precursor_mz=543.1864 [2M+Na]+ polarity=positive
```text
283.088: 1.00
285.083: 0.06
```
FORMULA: C14H16N2OS
FRAGMENTS: 283.088 C14H16N2NaOS+
INSTRUMENT: Bruker timsTOF Pro 2
COLLISION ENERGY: 20 eV
CCS: 237.4
